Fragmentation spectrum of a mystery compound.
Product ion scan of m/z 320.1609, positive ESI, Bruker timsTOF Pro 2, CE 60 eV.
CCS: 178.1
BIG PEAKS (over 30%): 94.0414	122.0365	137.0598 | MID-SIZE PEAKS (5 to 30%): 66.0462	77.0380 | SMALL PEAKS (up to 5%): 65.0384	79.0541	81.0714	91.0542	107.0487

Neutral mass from [M+H]+: 320.1609 - 1.0073 = 319.1536 Da.
Taking C16H21N3O4 from the 30 candidates at 10 ppm (+1.3 ppm error, RDBE 8).
Formulas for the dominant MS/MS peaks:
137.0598 C8H9O2+, loss of C8H13N3O2
79.0541 C6H7+, loss of C10H15N3O4
77.0380 C6H5+, loss of C10H17N3O4; phenyl
66.0462 C5H6+, loss of C11H16N3O4
Product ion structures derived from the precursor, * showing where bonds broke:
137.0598 *Cc1ccc(OC)c(O)c1
Conclusion: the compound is COc1ccc(CN(C)C(=O)CCCc2nc(C)no2)cc1O, formula C16H21N3O4.
